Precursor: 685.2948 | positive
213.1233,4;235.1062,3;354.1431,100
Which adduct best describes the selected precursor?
[2M+Na]+
So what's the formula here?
C17H21N3O4
Predicted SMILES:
CNC(=O)C1(COC)CCCN1C(=O)COc1ccccc1C#N
What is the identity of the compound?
1-[2-(2-cyanophenoxy)acetyl]-2-(methoxymethyl)-N-methylpyrrolidine-2-carboxamide
Instrument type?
Bruker timsTOF Pro 2
Collision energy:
20/40/60 eV combined
Collision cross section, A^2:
247.1
